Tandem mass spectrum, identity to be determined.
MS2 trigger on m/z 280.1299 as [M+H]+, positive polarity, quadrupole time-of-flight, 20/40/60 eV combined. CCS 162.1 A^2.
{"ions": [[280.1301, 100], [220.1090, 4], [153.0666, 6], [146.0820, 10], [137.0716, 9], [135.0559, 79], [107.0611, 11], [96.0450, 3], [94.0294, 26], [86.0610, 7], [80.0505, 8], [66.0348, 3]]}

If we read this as [M+H]+, the neutral should be 280.1299 - 1.0073 = 279.1226 Da.
Considering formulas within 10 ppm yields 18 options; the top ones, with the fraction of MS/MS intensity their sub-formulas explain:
C13H17N3O4 +2.6 ppm, 89%
C11H19F2N3OS +3.3 ppm, 29%
C11H14FN7O -6.3 ppm, 77%
C13H18ClN5 -8.8 ppm, 22%
We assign C13H17N3O4, which fits the MS/MS peaks best (+2.6 ppm; RDBE = 7).
Fragment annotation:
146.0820 C6H12NO3+, loss of C7H6N2O
137.0716 C7H9N2O+, loss of C6H9NO3
135.0559 C7H7N2O+, loss of C6H11NO3
107.0611 C6H7N2+, loss of C7H11NO4
94.0294 C5H4NO+, loss of C8H14N2O3
Fragment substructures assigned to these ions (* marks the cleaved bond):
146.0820 *N1CCOCC1CC(=O)O
137.0716 *C(=O)c1cnc(C)nc1C
135.0559 *C(=O)c1cnc(C)nc1C
107.0611 *c1cnc(C)nc1C
All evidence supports C13H17N3O4 with the connectivity Cc1ncc(C(=O)N2CCOCC2CC(=O)O)c(C)n1.
